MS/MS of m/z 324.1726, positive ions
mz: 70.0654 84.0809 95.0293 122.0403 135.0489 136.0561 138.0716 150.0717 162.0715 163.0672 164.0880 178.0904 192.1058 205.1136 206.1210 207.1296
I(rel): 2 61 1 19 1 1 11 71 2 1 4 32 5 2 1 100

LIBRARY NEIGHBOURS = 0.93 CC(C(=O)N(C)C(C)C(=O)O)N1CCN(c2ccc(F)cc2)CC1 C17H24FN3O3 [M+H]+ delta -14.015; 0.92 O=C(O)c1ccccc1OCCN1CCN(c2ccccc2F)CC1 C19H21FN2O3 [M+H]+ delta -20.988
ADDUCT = [M+H]+
CANDIDATE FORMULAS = C18H26ClNO2 (+0.4 ppm), C9H22FN9OS (+0.4 ppm), C16H22FN3O3 (+2.5 ppm), C13H27Cl2N5 (+3.0 ppm); 29 CHNOPSFCl formulas within 10 ppm
FORMULA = C16H22FN3O3
FRAGMENTS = 207.1296 C12H16FN2+, 178.0904 C10H11FN2+, 150.0717 C9H9FN+, 122.0403 C7H5FN+, 84.0809 C5H10N+
SMILES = CC(NC(=O)C(C)N1CCN(c2ccc(F)cc2)CC1)C(=O)O
INSTRUMENT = Bruker timsTOF Pro 2
COLLISION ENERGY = 40 eV
CCS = 179.1
